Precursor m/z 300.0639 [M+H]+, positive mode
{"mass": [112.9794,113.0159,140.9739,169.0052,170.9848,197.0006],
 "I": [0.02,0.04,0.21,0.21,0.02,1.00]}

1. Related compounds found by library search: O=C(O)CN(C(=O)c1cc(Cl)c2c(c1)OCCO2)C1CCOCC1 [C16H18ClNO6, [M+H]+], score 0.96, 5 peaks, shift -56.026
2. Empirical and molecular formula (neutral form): C13H14ClNO5
3. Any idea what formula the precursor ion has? C13H15ClNO5+
4. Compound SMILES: c1(C(=O)NCC(C)C(=O)O)cc(Cl)c2c(c1)OCCO2
5. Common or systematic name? 3-[(8-chloro-2,3-dihydro-1,4-benzodioxin-6-yl)formamido]-2-methylpropanoic acid
6. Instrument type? Bruker timsTOF Pro 2
7. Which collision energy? 40 eV
8. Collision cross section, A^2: 166.5
